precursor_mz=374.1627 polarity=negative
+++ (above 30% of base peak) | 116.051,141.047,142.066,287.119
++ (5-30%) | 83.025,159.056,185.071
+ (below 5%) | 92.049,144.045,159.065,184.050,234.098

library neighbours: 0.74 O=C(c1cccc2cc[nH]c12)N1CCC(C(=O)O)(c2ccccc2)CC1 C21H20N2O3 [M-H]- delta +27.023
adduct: [M-H]-
formula: C21H21N5O2
fragments: 185.071 C11H9N2O-; 142.066 C10H8N-; 116.051 C8H6N-
groups: amide, benzene ring
smiles: CC(NC(=O)c1ccc2c(c1)CCC2)c1ccc(-n2cc(C(N)=O)nn2)cc1
instrument: Bruker timsTOF Pro 2
collision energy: 60 eV
ccs: 207.0
